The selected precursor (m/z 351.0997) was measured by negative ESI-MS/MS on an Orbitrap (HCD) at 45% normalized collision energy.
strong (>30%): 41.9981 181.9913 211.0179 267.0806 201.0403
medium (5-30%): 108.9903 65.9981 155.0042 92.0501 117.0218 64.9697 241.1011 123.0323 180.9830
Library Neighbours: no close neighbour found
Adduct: [M-H]-
Formula: C14H19F3N2O3S
Groups: amide, sulfonamide, benzene ring, trifluoromethyl
Smiles: CCCCN(C)S(=O)(=O)c1ccc(NC(=O)CC(F)(F)F)cc1
